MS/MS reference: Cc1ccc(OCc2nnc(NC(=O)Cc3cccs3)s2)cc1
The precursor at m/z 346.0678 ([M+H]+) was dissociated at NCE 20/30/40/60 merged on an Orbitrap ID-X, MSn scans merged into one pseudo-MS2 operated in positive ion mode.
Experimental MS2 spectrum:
faint [<5%]: [248.0490 136.0214 53.0385]
moderate [5-30%]: [239.0184 110.0183 75.0010 43.0291]
intense [>30%]: [346.0681 238.0105 222.0697 210.0155 115.0197 114.0119 97.0104 59.9902 58.9949]
